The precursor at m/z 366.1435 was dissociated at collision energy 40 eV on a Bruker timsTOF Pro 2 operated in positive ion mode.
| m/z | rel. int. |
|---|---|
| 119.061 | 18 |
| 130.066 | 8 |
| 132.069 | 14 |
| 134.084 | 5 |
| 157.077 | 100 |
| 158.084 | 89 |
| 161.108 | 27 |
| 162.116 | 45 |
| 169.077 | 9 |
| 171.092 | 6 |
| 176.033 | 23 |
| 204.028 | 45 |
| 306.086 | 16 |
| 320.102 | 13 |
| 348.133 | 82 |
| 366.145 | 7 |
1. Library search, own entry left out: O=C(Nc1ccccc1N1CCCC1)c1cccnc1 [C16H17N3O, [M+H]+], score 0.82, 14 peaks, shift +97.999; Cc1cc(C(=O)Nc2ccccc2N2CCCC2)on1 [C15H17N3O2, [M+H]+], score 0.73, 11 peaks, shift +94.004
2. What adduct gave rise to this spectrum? [M+H]+
3. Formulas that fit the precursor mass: C10H20ClF4N7O (+2.3 ppm), C18H18F3N3O2 (+3.0 ppm), C8H16F5N9O2 (+4.1 ppm), C14H24ClF4NO3 (-5.1 ppm); 88 CHNOPSFCl formulas within 10 ppm
4. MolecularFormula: C18H18F3N3O2
5. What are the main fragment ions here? 348.133 C18H17F3N3O+, 204.028 C8H5F3NO2+, 162.116 C10H14N2+, 161.108 C10H13N2+, 158.084 C10H10N2+
6. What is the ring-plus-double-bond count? 10
7. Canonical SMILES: O=C(Nc1ccccc1N1CCCC1)c1ccnc(OCC(F)(F)F)c1
